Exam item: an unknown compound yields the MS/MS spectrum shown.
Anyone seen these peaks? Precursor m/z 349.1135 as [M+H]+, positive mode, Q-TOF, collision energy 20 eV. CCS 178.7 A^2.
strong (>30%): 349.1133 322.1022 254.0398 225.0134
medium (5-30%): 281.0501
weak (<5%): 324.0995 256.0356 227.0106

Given [M+H]+, one obtains M = 349.1135 - 1.0073 = 348.1062 Da.
Accurate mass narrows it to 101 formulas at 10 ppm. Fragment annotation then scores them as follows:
C9H17FN10S2 -0.3 ppm, 97%
C16H17FN4O2S +1.7 ppm, 97%
C14H22FN2O3PS -3.0 ppm, 99%
C11H18ClFN8S +4.2 ppm, 99%
No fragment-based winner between C16H17FN4O2S and C11H18ClFN8S; C16H17FN4O2S is assigned (+1.7 ppm, RDBE 10).
Product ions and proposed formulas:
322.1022 C15H17FN3O2S+, loss of hydrogen cyanide (CHN)
281.0501 C11H10FN4O2S+, loss of C5H8
256.0356 C13H7FN3S+, loss of C3H11NO2
254.0398 C10H9FN3O2S+, loss of C6H9N
225.0134 C9H6FN2O2S+, loss of C7H12N2
Candidate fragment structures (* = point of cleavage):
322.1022 *CN(C1CCCC1)S(=O)(=O)c1cnn(-c2ccccc2F)c1
281.0501 *N(CC#N)S(=O)(=O)c1cnn(-c2ccccc2F)c1
254.0398 *CN(*)S(=O)(=O)c1cnn(-c2ccccc2F)c1
225.0134 *S(=O)(=O)c1cnn(-c2ccccc2F)c1
This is N-(cyanomethyl)-N-cyclopentyl-1-(2-fluorophenyl)-1H-pyrazole-4-sulfonamide (C16H17FN4O2S): N#CCN(C1CCCC1)S(=O)(=O)c1cnn(-c2ccccc2F)c1
